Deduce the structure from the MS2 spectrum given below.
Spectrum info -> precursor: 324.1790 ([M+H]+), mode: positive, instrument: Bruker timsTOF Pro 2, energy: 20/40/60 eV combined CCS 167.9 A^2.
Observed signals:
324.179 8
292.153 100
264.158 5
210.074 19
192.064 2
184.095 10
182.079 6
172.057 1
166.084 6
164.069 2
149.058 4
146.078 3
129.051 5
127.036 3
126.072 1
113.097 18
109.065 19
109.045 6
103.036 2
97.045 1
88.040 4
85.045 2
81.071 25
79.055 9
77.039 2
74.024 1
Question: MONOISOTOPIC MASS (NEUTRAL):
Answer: 323.1708
Question: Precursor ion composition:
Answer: C15H25F3NO3+
Question: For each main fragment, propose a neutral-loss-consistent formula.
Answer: 292.153 C14H21F3NO2+; 109.065 C7H9O+; 81.071 C6H9+
Question: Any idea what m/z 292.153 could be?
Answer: C14H21F3NO2+
Question: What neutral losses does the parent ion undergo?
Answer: CH4O (methanol) to 292.153
Question: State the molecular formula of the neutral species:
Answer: C15H24F3NO3
Question: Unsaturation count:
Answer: 3
Question: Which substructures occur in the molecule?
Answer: amide; alcohol; methoxy; trifluoromethyl
Question: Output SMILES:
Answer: COC1(C(=O)N2CCCC(O)(C(F)(F)F)CC2)CCCCC1
